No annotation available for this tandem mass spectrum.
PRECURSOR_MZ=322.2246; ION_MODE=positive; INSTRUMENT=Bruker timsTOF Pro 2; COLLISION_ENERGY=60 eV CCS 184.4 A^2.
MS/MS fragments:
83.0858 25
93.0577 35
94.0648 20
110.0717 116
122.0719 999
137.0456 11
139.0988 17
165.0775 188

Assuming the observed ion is [M+H]+, M is 322.2246 - 1.0073 = 321.2173 Da.
Filtering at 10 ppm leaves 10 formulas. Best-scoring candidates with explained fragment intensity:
C13H28FN5O3 -0.9 ppm, 76%
C14H32N3O3P -2.5 ppm, 20%
C16H27N5O2 +2.6 ppm, 100%
C11H28ClN9 +5.3 ppm, 16%
C21H27N3 -9.9 ppm, 85%
Assigning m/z 165.0775 as C7H9N4O+ works for C16H27N5O2; the same peak has no subformula in C21H27N3.
Taking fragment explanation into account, C16H27N5O2 ranks highest (+2.6 ppm; RDBE 6).
Interpretation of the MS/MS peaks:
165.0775 C7H9N4O+, loss of C9H19NO
122.0719 C6H8N3+, loss of C10H20N2O2
110.0717 C5H8N3+, loss of C11H20N2O2
93.0577 C6H7N+, loss of C10H21N4O2
Fragmentation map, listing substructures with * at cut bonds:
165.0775 *C(=O)NCc1nnc2n1CCC2
122.0719 *Cc1nnc2n1CCC2
110.0717 *c1nnc2n1CCC2
What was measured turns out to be CC(O)CN(C(=O)NCc1nnc2n1CCC2)C1CCCCC1, i.e. C16H27N5O2.
